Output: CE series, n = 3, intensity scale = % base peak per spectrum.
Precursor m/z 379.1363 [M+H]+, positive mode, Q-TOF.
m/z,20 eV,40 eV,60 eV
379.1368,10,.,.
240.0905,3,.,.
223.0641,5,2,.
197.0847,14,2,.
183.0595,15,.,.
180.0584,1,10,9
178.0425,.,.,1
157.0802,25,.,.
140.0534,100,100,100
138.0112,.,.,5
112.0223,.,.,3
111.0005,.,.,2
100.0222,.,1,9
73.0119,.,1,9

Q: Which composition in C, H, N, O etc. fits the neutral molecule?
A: C18H23ClN4OS
Q: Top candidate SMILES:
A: c1(C)cnc(C(C)(C)NC(=O)NC2CCN(c3cccc(Cl)c3)C2)s1
